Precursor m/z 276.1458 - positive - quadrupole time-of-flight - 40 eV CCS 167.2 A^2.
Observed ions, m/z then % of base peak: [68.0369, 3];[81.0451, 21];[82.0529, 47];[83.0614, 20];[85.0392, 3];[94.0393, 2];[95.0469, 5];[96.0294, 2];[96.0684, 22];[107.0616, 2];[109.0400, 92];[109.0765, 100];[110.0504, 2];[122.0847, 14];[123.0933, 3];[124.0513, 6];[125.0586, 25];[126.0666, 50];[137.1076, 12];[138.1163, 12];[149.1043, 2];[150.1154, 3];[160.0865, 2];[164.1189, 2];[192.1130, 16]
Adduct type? [M+H]+. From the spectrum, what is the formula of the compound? C13H17N5O2. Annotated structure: c1ncc(C(=O)NC2CCCC2Oc2cn[nH]c2)n1C.
